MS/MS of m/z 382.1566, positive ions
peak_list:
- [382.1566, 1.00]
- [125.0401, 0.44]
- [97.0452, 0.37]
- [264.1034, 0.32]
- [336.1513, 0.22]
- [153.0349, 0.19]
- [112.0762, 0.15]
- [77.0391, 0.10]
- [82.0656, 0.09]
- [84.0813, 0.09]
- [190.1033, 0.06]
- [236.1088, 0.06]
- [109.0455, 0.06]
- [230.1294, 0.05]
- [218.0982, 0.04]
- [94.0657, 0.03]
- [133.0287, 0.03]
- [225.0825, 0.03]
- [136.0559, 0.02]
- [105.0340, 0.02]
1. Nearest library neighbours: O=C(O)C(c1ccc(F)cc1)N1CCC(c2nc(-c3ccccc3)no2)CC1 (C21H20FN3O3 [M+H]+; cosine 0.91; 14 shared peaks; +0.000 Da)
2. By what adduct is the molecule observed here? [M+H]+
3. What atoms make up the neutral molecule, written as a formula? C21H20FN3O3
4. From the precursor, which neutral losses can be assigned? CH2O2 (formic acid (or H2O + CO)) to 336.1513
5. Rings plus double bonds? 13
6. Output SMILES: O=C(O)C(c1ccccc1F)N1CCC(c2nc(-c3ccccc3)no2)CC1
7. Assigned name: 2-(2-fluorophenyl)-2-[4-(3-phenyl-1,2,4-oxadiazol-5-yl)piperidin-1-yl]acetic acid
8. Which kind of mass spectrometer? Bruker timsTOF Pro 2
9. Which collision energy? 20/40/60 eV combined
10. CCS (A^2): 186.1
